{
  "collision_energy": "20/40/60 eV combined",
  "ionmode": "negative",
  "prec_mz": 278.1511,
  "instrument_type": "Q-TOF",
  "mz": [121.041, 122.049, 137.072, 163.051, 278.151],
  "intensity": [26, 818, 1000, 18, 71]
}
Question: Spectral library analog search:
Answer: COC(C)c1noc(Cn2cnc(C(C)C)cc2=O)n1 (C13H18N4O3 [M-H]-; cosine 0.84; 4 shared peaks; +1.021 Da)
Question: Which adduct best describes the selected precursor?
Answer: [M-H]-
Question: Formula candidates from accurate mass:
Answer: C14H21N3O3 (+0.3 ppm), C12H26NO4P (-5.6 ppm), C14H24ClF2N (+6.6 ppm), C12H18FN7 (-8.6 ppm), C14H21F4N (-9.4 ppm); 12 CHNOPSFCl formulas within 10 ppm
Question: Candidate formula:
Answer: C14H21N3O3
Question: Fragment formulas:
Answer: 137.072 C7H9N2O-, 122.049 C6H6N2O-
Question: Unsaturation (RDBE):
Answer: 6
Question: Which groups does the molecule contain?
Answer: urea; pyridine
Question: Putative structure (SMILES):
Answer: C1CCOC1C(C)NC(=O)Nc1cn(C)c(=O)cc1C
